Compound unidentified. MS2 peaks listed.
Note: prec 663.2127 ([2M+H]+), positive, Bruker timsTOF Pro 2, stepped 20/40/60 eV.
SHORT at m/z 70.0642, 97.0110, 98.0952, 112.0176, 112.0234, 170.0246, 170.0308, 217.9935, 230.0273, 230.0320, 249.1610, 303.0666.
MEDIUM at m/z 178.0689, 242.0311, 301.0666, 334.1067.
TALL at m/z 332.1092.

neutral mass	331.1024
precursor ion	C26H43N6O6S4+
fragments	332.1092 C13H22N3O3S2+; 301.0666 C12H17N2O3S2+
formula	C13H21N3O3S2
rdbe	5
groups	amide; secondary amine; sulfonamide; pyrrolidine; thiophene
smiles	CNCC1CCCN1S(=O)(=O)c1ccc(CNC(C)=O)s1
name	N-{[5-({2-[(methylamino)methyl]pyrrolidin-1-yl}sulfonyl)thiophen-2-yl]methyl}acetamide
